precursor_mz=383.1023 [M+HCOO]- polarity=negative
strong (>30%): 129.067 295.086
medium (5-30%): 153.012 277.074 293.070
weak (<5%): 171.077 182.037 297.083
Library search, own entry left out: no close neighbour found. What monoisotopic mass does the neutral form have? 338.1033. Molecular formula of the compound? C16H19ClN2O4. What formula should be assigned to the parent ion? C17H20ClN2O6-. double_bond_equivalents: 8. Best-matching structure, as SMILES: CC(=O)N1CC(O)CC1C(=O)NCc1cc(Cl)cc2c1OCC2. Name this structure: (2R,4S)-1-acetyl-N-[(5-chloro-2,3-dihydro-1-benzofuran-7-yl)methyl]-4-hydroxypyrrolidine-2-carboxamide. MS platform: Bruker timsTOF Pro 2. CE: 40 eV. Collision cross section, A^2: 189.5.
